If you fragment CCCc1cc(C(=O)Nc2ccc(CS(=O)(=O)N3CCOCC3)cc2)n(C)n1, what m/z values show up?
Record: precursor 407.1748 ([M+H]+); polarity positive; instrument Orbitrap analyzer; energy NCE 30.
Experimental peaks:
strong (>30%): 151.087 256.145
medium (5-30%): 257.152
weak (<5%): 107.049
